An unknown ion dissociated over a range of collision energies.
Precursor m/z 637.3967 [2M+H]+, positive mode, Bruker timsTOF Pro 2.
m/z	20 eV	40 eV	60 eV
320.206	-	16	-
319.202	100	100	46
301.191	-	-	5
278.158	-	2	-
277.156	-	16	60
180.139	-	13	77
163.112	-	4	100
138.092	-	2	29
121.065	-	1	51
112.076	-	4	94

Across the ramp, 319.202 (C18H27N2O3+) is the base peak at the low end and 163.112 (C11H15O+) at the high end.
FRAGMENTS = 319.202 C18H27N2O3+; 277.156 C15H21N2O3+; 180.139 C11H18NO+; 163.112 C11H15O+; 138.092 C8H12NO+; 121.065 C8H9O+; 112.076 C6H10NO+
FORMULA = C18H26N2O3
SMILES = CCCOc1cccc(CCNC(=O)C2CC(C)CC(=O)N2)c1
